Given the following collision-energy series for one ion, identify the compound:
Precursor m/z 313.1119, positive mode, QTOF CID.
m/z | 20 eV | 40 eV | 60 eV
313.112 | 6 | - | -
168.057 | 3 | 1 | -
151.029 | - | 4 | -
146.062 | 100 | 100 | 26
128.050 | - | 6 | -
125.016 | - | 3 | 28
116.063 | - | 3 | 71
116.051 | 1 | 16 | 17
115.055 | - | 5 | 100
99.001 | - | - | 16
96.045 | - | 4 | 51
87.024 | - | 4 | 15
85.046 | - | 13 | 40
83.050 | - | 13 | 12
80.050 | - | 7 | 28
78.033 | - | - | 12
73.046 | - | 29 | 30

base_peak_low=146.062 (C6H9FNO2+); base_peak_high=115.055 (C9H7+)
adduct: [M+H]+
fragments: 146.062 C6H9FNO2+; 116.051 C5H7FNO+; 115.055 C9H7+; 96.045 C5H6NO+; 87.024 C4H4FO+; 85.046 C5H6F+; 83.050 C5H7O+; 80.050 C5H6N+
formula: C15H18ClFN2O2
name: N-[(1R,2S)-2-(4-chlorophenyl)cyclopropyl]-3-fluoro-3-(hydroxymethyl)pyrrolidine-1-carboxamide
smiles: O=C(NC1CC1c1ccc(Cl)cc1)N1CCC(F)(CO)C1
